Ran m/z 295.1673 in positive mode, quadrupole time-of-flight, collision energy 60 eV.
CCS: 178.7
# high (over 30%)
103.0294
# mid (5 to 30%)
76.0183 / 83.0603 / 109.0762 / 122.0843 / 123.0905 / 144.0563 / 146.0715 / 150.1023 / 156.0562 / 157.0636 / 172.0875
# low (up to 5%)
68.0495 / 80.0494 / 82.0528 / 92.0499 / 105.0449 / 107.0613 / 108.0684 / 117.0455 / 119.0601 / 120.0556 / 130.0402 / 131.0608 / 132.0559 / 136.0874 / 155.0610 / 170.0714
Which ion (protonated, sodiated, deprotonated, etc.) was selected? [M+H]+
Chemical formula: C16H18N6
What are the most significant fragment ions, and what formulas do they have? 172.0875 C10H10N3+, 157.0636 C9H7N3+, 156.0562 C9H6N3+, 109.0762 C6H9N2+, 103.0294 C6H3N2+
Proposed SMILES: Cc1cc(N2CCN(c3cc(C#N)ccn3)CC2)nc(C)n1
